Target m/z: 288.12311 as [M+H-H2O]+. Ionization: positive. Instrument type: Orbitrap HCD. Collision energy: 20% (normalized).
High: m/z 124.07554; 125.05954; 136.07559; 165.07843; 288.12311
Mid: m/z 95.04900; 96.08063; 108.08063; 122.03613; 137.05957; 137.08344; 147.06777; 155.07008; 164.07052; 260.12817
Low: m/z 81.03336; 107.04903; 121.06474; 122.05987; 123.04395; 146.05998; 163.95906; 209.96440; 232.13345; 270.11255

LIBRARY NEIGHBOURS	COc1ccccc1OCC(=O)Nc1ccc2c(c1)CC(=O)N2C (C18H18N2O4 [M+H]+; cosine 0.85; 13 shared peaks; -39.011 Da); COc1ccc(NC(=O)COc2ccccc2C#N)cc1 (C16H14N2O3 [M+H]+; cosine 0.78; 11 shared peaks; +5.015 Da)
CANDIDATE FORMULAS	C16H19NO5 (+0.2 ppm), C17H23NS2 (-2.6 ppm), C11H22F3NO3S (-2.8 ppm), C11H20ClN5O3 (+3.1 ppm), C10H20N5O4P (+3.6 ppm); 16 CHNOPSFCl formulas within 5 ppm
FORMULA	C16H19NO5
PRECURSOR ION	C16H18NO4+
SMILES	COc1ccccc1OCC(=O)NCC(C)(O)c1ccco1
